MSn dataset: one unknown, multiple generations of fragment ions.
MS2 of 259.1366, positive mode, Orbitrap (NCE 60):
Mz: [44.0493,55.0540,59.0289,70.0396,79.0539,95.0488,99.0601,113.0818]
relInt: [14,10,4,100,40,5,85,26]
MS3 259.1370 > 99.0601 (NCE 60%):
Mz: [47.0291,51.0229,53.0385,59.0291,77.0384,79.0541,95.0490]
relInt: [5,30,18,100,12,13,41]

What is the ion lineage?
C11H17F2N4O+ -(C5H9FN4O)-> C6H8F+
1. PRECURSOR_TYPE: [M+H]+
2. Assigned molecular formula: C11H16F2N4O
3. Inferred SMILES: CN(Cc1ncn[nH]1)C(=O)C1CCC(F)(F)CC1
